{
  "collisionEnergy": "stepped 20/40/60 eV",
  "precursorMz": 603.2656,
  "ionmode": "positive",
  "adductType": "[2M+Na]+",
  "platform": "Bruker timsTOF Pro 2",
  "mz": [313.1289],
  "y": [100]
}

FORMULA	C14H18N4O3
PRECURSOR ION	C28H36N8NaO6+
